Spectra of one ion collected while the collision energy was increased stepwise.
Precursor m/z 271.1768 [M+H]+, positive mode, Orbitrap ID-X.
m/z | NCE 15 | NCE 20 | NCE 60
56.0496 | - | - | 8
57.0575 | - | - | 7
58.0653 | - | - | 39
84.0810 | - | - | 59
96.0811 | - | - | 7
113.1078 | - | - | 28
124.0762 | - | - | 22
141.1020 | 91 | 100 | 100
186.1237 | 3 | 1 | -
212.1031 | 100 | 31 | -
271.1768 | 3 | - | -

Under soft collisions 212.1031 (C9H14N3O3+) leads; under hard collisions 141.1020 (C7H13N2O+) leads.
Question: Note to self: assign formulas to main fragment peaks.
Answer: 212.1031 C9H14N3O3+, 141.1020 C7H13N2O+, 124.0762 C7H10NO+, 113.1078 C6H13N2+, 84.0810 C5H10N+, 58.0653 C3H8N+
Question: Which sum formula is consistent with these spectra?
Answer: C12H22N4O3
Question: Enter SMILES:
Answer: CC(C)NC(=O)NC(=O)C(C)N(C)C1CCNC1=O
Question: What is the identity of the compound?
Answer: 1-{2-[methyl(2-oxopyrrolidin-3-yl)amino]propanoyl}-3-(propan-2-yl)urea
